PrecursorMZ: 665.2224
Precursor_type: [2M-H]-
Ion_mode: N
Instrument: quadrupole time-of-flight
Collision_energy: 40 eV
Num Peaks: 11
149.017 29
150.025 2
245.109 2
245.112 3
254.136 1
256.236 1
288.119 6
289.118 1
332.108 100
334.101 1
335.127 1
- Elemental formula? C16H19N3O3S
- List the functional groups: carboxylic acid, amide, thiophene, pyrazole
- Connectivity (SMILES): O=C(NC(C(=O)O)C1CCCCC1)c1ccc(-c2cc[nH]n2)s1
- What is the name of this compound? 2-cyclohexyl-2-{[5-(1H-pyrazol-3-yl)thiophen-2-yl]formamido}acetic acid
